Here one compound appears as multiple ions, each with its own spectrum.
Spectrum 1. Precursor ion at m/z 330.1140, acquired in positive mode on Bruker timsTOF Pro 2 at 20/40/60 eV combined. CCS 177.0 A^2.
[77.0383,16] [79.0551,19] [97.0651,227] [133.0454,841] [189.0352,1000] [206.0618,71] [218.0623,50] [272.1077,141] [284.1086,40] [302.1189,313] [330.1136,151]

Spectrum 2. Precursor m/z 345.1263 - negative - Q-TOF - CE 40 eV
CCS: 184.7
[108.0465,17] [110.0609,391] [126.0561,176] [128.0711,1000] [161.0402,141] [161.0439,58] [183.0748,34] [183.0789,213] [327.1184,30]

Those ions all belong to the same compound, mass 346.1333 from 330.1140 as [M+H-NH3]+, 346.1336 from 345.1263 as [M-H]-.
Give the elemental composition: C18H19FN2O4. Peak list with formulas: from the [M-H]- precursor, 161.0439 C10H6FO-, 128.0711 C6H10NO2-, 126.0561 C6H8NO2-, 110.0609 C6H8NO-. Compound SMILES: NC(=O)C1(CNC(=O)c2ccc(-c3ccccc3F)o2)CCOCC1. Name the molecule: 4-({[5-(2-fluorophenyl)furan-2-yl]formamido}methyl)oxane-4-carboxamide.
